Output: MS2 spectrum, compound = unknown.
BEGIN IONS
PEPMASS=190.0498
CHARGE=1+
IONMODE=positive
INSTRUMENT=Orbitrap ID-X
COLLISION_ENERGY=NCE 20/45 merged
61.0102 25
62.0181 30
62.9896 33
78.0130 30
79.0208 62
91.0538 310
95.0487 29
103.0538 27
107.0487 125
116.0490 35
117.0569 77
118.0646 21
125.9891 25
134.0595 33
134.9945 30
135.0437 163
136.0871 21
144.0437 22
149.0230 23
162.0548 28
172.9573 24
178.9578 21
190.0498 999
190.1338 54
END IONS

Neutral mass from [M+H]+: 190.0498 - 1.0073 = 189.0425 Da.
Entry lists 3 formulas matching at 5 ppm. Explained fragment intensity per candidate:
C10H7NO3 -0.4 ppm, 75%
C8H9F2NS +0.8 ppm, 44%
C5H8ClN5O +4.2 ppm, 0%
Under C10H7NO3, m/z 107.0487 reads as C7H7O+; under C8H9F2NS it has no valid formula.
We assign C10H7NO3, which fits the MS/MS peaks best (-0.4 ppm; RDBE = 8).
Fragment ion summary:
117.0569 C8H7N+, loss of C2HO3
116.0490 C8H6N+, loss of C2H2O3
107.0487 C7H7O+, loss of C3HNO2
Substructure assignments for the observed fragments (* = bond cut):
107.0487 *C(=O)c1ccc(*)cc1
The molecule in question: 4-(1,3-Oxazol-5-yl)benzoic Acid (C10H7NO3), SMILES O=C(O)c1ccc(-c2cnco2)cc1.
Closely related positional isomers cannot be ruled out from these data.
